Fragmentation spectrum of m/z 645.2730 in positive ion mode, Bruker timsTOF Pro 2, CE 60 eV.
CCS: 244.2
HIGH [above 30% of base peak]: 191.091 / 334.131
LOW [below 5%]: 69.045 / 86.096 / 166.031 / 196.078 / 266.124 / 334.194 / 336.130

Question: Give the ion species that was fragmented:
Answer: [2M+Na]+
Question: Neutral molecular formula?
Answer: C13H21N5O2S
Question: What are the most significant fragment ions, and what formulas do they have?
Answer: 334.131 C13H21N5NaO2S+; 191.091 C7H12N4NaO+
Question: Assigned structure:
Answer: Cn1cnnc1C1CN(C(=O)NCC2CCCS2)CCO1
